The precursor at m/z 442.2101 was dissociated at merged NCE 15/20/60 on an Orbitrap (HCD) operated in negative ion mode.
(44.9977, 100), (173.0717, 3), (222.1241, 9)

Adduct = [M+HCOO]-
Candidate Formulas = C18H36FNO3S2 (-0.4 ppm), C21H27N5O3 (+1.3 ppm), C17H32FNO8 (+1.8 ppm), C16H28ClN9O (+3.4 ppm), C16H36ClN5S2 (+4.6 ppm); 29 CHNOPSFCl formulas within 5 ppm
Formula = C21H27N5O3
Fragments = 222.1241 C11H16N3O2-, 173.0717 C10H9N2O-
Smiles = CC(CNC(=O)N1CCC(NC(=O)C2CC2)CC1)c1nc(-c2ccccc2)no1
